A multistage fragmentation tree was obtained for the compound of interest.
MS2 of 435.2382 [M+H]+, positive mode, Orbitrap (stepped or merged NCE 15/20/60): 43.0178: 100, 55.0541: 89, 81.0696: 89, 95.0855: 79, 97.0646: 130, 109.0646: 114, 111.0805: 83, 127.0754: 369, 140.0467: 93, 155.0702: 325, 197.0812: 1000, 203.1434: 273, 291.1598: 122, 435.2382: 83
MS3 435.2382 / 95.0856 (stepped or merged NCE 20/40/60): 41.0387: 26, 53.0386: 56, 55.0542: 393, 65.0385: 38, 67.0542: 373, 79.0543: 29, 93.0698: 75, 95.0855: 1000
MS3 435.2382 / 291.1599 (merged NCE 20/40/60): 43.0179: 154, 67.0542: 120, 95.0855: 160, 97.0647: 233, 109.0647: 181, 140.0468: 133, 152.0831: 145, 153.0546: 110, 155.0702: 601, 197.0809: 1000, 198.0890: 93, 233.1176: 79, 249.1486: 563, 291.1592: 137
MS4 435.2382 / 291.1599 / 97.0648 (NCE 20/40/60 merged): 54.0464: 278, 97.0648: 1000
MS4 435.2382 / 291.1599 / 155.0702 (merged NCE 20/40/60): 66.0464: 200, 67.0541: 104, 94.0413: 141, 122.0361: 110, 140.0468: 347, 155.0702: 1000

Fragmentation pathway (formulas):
C24H35O7+, minus C17H24O7 gives C7H11+
C24H35O7+, minus C7H12O3 gives C17H23O4+, minus C11H14O3 gives C6H9O+
C24H35O7+, minus C7H12O3 gives C17H23O4+, minus C9H12O gives C8H11O3+
{"formula": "C24H34O7", "np_class": "Polyketides; Linear polyketides", "smiles": "COc1c(C)c(C(C)(O)C(O)C(C)=CC(C)=CC2(C)OC(C)C3(C)OC23)oc(=O)c1C", "name": "Verrucosidinol", "reported_from": "Penicillium aurantiogriseum"}
